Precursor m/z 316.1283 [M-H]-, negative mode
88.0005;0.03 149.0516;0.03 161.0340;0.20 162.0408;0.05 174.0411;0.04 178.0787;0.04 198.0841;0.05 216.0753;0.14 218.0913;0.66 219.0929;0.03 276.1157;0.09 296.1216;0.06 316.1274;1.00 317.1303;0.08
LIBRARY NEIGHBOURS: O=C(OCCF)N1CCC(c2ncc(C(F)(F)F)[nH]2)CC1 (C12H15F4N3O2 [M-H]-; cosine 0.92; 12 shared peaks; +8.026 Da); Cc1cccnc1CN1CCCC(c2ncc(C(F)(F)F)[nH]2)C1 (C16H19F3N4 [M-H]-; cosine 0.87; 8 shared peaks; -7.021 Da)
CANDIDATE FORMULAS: C14H18F3N3O2 (+1.5 ppm), C14H21F2N3OS (-5.6 ppm), C9H19N9O2S (-8.4 ppm), C13H26Cl2FNO2 (+9.8 ppm); 40 CHNOPSFCl formulas within 10 ppm
FORMULA: C14H18F3N3O2
FRAGMENTS: 296.1216 C14H16F2N3O2-, 276.1157 C14H15FN3O2-, 218.0913 C9H11F3N3-, 216.0753 C9H9F3N3-, 161.0340 C6H4F3N2-
NEUTRAL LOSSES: FH (hydrogen fluoride) to 296.1216
SMILES: O=C(OCC1CC1)N1CCC(c2ncc(C(F)(F)F)[nH]2)CC1
NAME: cyclopropylmethyl 4-[5-(trifluoromethyl)-1H-imidazol-2-yl]piperidine-1-carboxylate
INSTRUMENT: Bruker timsTOF Pro 2
COLLISION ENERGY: 40 eV
CCS: 175.3
